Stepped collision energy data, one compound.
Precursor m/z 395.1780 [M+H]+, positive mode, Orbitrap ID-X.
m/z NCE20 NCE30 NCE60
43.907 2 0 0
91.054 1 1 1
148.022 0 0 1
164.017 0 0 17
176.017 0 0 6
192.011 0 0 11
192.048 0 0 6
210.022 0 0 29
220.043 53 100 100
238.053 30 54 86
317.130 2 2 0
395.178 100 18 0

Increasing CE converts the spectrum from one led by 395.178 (C23H27N2O2S+) to one led by 220.043 (C11H10NO2S+).
Major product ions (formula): 220.043 C11H10NO2S+, 192.011 C9H6NO2S+, 164.017 C8H6NOS+. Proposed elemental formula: C23H26N2O2S. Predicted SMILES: CCn1ccc2sc(C)c(C(=O)N3CCC(Cc4ccccc4)CC3)c2c1=O. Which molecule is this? 3-(4-BENZYLPIPERIDINE-1-CARBONYL)-5-ETHYL-2-METHYL-4H,5H-THIENO[3,2-C]PYRIDIN-4-ONE.
